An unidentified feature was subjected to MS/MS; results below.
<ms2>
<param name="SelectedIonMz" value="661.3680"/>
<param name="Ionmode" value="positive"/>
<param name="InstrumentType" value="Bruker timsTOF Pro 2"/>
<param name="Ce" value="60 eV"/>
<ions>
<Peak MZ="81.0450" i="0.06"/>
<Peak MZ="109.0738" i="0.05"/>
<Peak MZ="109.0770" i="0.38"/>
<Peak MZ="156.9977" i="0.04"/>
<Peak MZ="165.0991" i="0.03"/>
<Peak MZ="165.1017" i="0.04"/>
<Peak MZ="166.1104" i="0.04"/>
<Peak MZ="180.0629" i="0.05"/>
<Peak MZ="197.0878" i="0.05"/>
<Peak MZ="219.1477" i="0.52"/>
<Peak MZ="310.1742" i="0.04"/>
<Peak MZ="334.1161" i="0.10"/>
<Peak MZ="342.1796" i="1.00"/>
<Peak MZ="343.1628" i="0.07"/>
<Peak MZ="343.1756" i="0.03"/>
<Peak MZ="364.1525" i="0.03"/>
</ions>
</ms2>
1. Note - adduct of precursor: [2M+Na]+
2. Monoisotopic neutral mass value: 319.1896
3. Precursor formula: C34H50N6NaO6+
4. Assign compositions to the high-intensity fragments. 342.1796 C17H25N3NaO3+, 219.1477 C11H20N2NaO+, 165.1017 C9H13N2O+, 165.0991 C7H14N2NaO+, 109.0770 C6H9N2+, 109.0738 C4H10N2Na+, 81.0450 C4H5N2+
5. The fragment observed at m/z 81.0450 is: C4H5N2+
6. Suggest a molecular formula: C17H25N3O3
7. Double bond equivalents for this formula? 7
8. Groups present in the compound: amide; urea; piperidine; pyrrolidine; furan
9. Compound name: N-[(furan-3-yl)methyl]-4-[2-oxo-2-(pyrrolidin-1-yl)ethyl]piperidine-1-carboxamide
10. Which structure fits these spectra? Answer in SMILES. O=C(CC1CCN(C(=O)NCc2ccoc2)CC1)N1CCCC1
